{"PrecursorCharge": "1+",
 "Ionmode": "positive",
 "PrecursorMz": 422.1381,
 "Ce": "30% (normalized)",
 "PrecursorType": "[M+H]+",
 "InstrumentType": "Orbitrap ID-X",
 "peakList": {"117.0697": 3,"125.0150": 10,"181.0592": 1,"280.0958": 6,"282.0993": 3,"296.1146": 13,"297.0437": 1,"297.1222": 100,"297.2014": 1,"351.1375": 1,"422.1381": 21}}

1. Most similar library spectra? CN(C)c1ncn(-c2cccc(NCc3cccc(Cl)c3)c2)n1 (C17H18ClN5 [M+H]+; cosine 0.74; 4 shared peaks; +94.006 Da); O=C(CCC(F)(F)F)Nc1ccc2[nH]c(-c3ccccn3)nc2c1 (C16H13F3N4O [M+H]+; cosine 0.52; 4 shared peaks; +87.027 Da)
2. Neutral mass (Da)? 421.1306
3. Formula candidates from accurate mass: C22H20ClN5O2 (+0.6 ppm), C13H26Cl2FN5O5 (+3.1 ppm), C14H23F4N3O5S (+3.3 ppm), C20H25ClN3O3P (-3.3 ppm); 90 CHNOPSFCl formulas within 5 ppm
4. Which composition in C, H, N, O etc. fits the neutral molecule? C22H20ClN5O2
5. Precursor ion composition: C22H21ClN5O2+
6. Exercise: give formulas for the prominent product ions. 297.1222 C15H15N5O2+; 296.1146 C15H14N5O2+; 125.0150 C7H6Cl+
7. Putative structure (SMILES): Cn1c(=O)[nH]c(=O)c2c1nc(N1CCc3ccccc3C1)n2Cc1ccccc1Cl
